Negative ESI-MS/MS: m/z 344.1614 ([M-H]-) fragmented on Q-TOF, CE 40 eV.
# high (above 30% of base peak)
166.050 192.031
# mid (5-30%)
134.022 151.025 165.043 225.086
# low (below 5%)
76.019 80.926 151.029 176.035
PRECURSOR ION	C18H22N3O4-
FORMULA	C18H23N3O4
GROUPS	ester; amide; methoxy; benzene ring; pyrazole
SMILES	c1(OC(C)C)c(NC(=O)CCc2cnn(C)c2)cccc1C(=O)OC
NAME	methyl 3-[3-(1-methyl-1H-pyrazol-4-yl)propanamido]-2-(propan-2-yloxy)benzoate
